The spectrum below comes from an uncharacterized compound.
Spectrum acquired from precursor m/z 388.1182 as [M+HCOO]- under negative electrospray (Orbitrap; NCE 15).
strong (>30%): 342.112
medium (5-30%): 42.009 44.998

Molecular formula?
C17H18ClN5O
Write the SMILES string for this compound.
CCn1nnnc1NCc1cc(Cl)ccc1OCc1ccccc1
Name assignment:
N-[2-(benzyloxy)-5-chlorobenzyl]-N-(1-ethyl-1H-tetraazol-5-yl)amine
